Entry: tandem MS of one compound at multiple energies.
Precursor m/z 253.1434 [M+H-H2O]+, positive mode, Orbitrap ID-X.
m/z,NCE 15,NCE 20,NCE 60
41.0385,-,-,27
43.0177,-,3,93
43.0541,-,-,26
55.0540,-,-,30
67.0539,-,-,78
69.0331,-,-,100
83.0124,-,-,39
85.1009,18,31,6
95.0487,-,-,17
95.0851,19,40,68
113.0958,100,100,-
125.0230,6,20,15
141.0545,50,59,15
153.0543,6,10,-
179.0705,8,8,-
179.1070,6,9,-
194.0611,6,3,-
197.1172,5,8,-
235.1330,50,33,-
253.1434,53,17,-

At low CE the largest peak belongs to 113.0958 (C7H13O+); by high CE, 69.0331 (C4H5O+) is largest.
1. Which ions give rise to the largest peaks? 235.1330 C14H19O3+; 141.0545 C7H9O3+; 125.0230 C6H5O3+; 113.0958 C7H13O+; 95.0851 C7H11+; 95.0487 C6H7O+; 85.1009 C6H13+; 83.0124 C4H3O2+
2. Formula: C14H22O5
3. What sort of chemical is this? Organoheterocyclic compounds > Pyrans > Pyranones and derivatives
4. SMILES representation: Cc1c(O)cc(CC(O)C(C)C(O)C(C)C)oc1=O
